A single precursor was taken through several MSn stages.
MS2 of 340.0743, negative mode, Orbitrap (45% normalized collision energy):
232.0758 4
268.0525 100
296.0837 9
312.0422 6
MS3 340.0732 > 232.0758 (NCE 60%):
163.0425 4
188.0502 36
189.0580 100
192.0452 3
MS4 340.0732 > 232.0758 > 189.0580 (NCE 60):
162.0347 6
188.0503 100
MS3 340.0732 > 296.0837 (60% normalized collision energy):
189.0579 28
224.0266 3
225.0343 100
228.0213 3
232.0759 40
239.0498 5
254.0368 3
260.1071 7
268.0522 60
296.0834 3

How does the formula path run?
C19H15ClNO3- -(C3H5ClO2)-> C16H10NO- -(C2H3O)-> C14H7N-
C19H15ClNO3- -(CO2)-> C18H15ClNO-
Q: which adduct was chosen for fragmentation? [M-H]-. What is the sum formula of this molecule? C19H16ClNO3. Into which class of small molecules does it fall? Indoles and derivatives / Indolecarboxylic acids and derivatives. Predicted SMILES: O=C(O)c1c[nH]c2cc(Cl)c(-c3ccc(C4(O)CCC4)cc3)cc12.
